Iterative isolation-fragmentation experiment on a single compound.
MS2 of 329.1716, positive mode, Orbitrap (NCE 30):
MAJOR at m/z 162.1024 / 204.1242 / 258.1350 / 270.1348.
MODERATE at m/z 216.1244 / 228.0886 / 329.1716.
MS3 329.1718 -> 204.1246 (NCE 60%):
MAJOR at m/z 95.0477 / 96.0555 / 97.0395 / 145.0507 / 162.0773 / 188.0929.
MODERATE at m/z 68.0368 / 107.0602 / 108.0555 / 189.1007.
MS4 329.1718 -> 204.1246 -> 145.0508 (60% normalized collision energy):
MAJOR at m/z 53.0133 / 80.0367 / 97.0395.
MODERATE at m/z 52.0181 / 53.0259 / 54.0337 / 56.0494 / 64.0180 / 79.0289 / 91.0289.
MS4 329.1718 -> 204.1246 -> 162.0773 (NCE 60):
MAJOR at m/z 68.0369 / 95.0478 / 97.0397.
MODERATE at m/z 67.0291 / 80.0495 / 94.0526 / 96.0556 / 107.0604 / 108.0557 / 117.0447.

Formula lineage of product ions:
C16H21N6O2+ -(C6H7NO2)-> C10H14N5+ -(C3H9N)-> C7H5N4+
C16H21N6O2+ -(C6H7NO2)-> C10H14N5+ -(C3H6)-> C7H8N5+
{"adduct": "[M+H]+", "formula": "C16H20N6O2", "smiles": "CC(=O)N1CC(C(=O)Nc2cc(C(C)C)nn2-c2ncccn2)C1"}
